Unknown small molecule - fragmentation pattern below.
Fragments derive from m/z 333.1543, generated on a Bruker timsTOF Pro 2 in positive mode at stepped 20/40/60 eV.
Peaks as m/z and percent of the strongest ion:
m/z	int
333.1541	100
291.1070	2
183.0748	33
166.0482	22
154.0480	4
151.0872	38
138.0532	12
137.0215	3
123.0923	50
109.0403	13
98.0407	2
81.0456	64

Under [M+H]+, neutral M equals 333.1543 - 1.0073 = 332.1470 Da.
Formula: C14H19F3N4O2, +3.0 ppm, RDBE 6 (one of 50 candidates at 10 ppm).
Fragment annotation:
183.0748 C6H10F3N2O+, loss of C8H10N2O
166.0482 C6H7F3NO+, loss of C8H13N3O
154.0480 C5H7F3NO+, loss of C9H13N3O
138.0532 C5H7F3N+, loss of C9H13N3O2
In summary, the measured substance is O=C(N)C1CN(C(=O)Cc2ccn(C(C)C)n2)CC1C(F)(F)F, of composition C14H19F3N4O2.
